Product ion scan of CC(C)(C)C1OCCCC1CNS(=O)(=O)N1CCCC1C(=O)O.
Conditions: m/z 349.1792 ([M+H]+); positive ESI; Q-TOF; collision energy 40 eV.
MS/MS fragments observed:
150.0222 100; 114.0554 69; 161.0382 37; 149.0381 28;
70.0659 14; 81.0703 11; 155.1435 11; 71.0498 10;
87.0809 9; 68.0500 8; 95.0858 7; 116.0712 7;
99.0808 6; 134.0278 4; 69.0705 4; 85.0653 3
